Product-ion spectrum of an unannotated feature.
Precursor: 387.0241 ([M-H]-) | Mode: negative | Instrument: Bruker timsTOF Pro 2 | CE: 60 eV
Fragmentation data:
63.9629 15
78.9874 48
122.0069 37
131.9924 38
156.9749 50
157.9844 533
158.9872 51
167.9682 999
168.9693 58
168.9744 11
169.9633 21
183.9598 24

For [M-H]- the neutral molecule weighs 387.0241 + 1.0073 = 388.0314.
Of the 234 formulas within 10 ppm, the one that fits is C15H17ClN2O4S2 (-1.2 ppm, RDBE 8).
What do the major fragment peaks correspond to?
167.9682 C7H3ClNS-, loss of C8H13NO4S
157.9844 C6H5ClNS-, loss of C9H11NO4S
131.9924 C7H2NS-, loss of C8H14ClNO4S
122.0069 C6H4NS-, loss of C9H12ClNO4S
78.9874 CH3O2S-, loss of C14H13ClN2O2S
Fragment-to-structure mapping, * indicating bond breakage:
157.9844 *Nc1cc(Cl)ccc1S*
We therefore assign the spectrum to CN(C(=O)CC1Sc2ccc(Cl)cc2NC1=O)C1CCS(=O)(=O)C1, a compound of formula C15H17ClN2O4S2.
